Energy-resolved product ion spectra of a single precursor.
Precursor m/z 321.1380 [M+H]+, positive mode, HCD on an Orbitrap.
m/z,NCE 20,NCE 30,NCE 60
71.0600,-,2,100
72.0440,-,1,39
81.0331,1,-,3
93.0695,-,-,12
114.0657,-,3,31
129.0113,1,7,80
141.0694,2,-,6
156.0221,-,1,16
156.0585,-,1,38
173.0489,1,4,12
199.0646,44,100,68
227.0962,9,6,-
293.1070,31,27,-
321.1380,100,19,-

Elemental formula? C15H20N4O2S. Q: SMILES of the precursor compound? c1ccccc1OCCSc1nc(OCC)nc(N(C)C)n1.
